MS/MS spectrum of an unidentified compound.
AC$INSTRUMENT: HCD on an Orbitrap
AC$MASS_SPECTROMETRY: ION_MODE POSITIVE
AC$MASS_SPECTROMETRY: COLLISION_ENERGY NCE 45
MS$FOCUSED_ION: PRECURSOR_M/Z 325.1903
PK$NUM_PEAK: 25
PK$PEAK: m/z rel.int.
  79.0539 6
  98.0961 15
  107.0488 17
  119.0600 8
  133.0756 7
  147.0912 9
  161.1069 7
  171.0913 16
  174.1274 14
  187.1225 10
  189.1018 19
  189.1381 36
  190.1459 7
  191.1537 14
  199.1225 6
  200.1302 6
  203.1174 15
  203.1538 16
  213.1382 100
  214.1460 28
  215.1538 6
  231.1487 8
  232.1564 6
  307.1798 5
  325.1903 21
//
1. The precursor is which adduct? [M+H]+
2. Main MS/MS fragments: 214.1460 C14H18N2+, 213.1382 C14H17N2+, 189.1381 C12H17N2+, 189.1018 C11H13N2O+, 107.0488 C7H7O+
3. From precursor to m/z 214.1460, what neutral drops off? C6H7O2
4. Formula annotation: C20H24N2O2
5. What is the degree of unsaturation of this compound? 10
6. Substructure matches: amide; aniline nitrogen; benzene ring; piperidine
7. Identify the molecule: N-[2-(4-methylpiperidin-1-yl)phenyl]-2-phenoxyacetamide
8. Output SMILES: CC1CCN(c2ccccc2NC(=O)COc2ccccc2)CC1
